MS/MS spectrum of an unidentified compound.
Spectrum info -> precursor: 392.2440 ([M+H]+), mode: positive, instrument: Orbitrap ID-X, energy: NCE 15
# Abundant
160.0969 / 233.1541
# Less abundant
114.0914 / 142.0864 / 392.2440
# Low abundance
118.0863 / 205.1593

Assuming [M+H]+, subtracting the adduct gives 392.2440 - 1.0073 = 391.2367 Da for the neutral.
For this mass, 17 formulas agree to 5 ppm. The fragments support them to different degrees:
C22H33NO5 +2.2 ppm, 100%
C20H30FN5O2 -4.2 ppm, 79%
C11H32F2N9O2P -4.4 ppm, 73%
C20H30FN5O2 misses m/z 160.0969; C22H33NO5 gets it as C7H14NO3+.
C22H33NO5 accounts for the largest share of fragment intensity and is selected (+2.2 ppm, RDBE 7).
Annotated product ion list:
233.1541 C15H21O2+, loss of C7H13NO3
160.0969 C7H14NO3+, loss of C15H20O2
142.0864 C7H12NO2+, loss of C15H22O3
114.0914 C6H12NO+, loss of C16H22O4
Which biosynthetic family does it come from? Terpenoids; Sesquiterpenoids; Drimane sesquiterpenoids
What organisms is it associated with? Penicillium purpurogenum
So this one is Purpuride, C22H33NO5, with SMILES CC(=O)NC(C(=O)OC1CCC(C)(C)C2CCC3=C(COC3=O)C12C)C(C)C.
